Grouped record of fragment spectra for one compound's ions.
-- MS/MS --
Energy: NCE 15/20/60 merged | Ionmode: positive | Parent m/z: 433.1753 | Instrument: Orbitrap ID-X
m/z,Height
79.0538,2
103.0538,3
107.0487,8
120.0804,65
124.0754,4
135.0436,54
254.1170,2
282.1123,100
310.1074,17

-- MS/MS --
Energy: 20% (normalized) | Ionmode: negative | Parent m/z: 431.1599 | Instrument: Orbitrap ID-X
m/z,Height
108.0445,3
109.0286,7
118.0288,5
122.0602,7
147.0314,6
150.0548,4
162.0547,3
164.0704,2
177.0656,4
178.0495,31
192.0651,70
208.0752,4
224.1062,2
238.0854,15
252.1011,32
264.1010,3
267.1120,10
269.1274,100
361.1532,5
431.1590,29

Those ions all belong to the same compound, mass 432.1680 from 433.1753 as [M+H]+; 432.1672 from 431.1599 as [M-H]-.
Formula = C25H24N2O5
Fragments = from the [M+H]+ precursor, 310.1074 C18H16NO4+, 282.1123 C17H16NO3+, 135.0436 C8H7O2+, 120.0804 C8H10N+, 107.0487 C7H7O+
Smiles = COc1cccc(NC(=O)C(Cc2ccccc2)NC(=O)C2COc3ccccc3O2)c1
Name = EiM08-08788
